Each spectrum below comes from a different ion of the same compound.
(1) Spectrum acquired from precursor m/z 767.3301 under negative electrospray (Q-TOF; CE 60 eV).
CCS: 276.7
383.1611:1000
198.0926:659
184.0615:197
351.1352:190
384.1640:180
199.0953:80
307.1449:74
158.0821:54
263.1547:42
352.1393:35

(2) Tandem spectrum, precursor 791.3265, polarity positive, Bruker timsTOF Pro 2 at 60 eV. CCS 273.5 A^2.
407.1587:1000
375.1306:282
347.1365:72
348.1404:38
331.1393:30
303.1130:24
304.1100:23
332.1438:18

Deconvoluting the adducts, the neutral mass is 384.1687 from 767.3301 as [2M-H]-; 384.1686 from 791.3265 as [2M+Na]+.
Formula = C21H24N2O5
Fragments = from the [2M-H]- precursor, 383.1611 C21H23N2O5-; 351.1352 C20H19N2O4-; 307.1449 C19H19N2O2-; 198.0926 C13H12NO-; 184.0615 C8H10NO4-
Smiles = COC1(CNC(=O)c2cccn(Cc3cccc(C)c3)c2=O)CC(C(=O)O)C1
